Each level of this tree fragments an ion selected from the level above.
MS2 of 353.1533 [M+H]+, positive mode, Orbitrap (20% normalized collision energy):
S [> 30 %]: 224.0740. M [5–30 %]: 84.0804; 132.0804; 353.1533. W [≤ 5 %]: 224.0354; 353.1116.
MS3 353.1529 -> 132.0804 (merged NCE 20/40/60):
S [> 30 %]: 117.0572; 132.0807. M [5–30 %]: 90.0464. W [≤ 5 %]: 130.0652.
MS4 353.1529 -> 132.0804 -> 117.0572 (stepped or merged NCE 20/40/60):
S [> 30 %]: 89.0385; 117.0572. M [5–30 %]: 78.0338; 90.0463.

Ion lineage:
C17H25N2O4S+ -(C8H15NO4S)-> C9H10N+ -(CH3)-> C8H7N+
FORMULA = C17H24N2O4S
SMILES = O=C(NCC1CCCO1)C1CCCCN1S(=O)(=O)c1ccccc1
